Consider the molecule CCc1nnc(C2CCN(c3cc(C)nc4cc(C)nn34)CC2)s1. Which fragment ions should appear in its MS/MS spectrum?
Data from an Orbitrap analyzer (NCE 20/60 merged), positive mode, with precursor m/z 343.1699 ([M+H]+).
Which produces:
343.1697/999 C17H23N6S+
175.0978/229 C9H11N4+
181.0794/184 C9H13N2S+
229.1451/87 C13H17N4+
256.1562/84
82.0648/75 C5H8N+
188.1183/56 C11H14N3+
99.0134/47
148.0867/47 C8H10N3+
243.1609/29
141.0478/28 C6H9N2S+
107.0600/28
160.0868/27 C9H10N3+
215.1295/24 C12H15N4+
155.0630/24 C7H11N2S+
302.1447/24
202.1339/23 C12H16N3+
214.1219/21 C12H14N4+
154.0556/21 C7H10N2S+
316.1597/20
